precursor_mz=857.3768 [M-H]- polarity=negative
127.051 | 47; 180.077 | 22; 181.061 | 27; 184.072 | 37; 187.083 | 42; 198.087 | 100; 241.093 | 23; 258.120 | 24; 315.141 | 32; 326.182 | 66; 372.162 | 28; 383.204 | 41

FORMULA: C33H54N12O15
SMILES: CC(NC(=O)C1CCC(=O)N1)C(=O)NC(CCCCN)C(=O)NC(CO)C(=O)NC(CCC(N)=O)C(=O)NCC(=O)NCC(=O)NC(CO)C(=O)NC(CC(N)=O)C(=O)O
NAME: Nonathymulin
INSTRUMENT: Orbitrap ID-X
COLLISION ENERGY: NCE 45
